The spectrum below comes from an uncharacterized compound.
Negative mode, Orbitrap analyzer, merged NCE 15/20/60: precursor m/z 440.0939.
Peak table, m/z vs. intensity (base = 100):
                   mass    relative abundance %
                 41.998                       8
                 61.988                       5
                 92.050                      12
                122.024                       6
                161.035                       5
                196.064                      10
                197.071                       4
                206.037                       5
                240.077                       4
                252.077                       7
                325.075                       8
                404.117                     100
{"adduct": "[M+Cl]-", "diagnostic_ions": "41.998 = cyanate", "formula": "C23H20ClN3O2", "groups": "amide, benzene ring, pyridine, aryl chloride", "smiles": "Clc1ccc(C2(CNC(=O)c3ccc(NC(=O)c4ccncc4)cc3)CC2)cc1"}
